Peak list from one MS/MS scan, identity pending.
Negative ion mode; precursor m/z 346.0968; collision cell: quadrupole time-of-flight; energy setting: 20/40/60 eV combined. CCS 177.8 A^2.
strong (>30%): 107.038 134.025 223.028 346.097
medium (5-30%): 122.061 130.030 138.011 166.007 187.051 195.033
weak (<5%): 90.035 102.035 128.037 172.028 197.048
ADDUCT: [M-H]-
FORMULA: C17H18ClN3O3
SMILES: N(CC(=O)Nc1ccccc1OC)c1cc(C(=O)NC)ccc1Cl
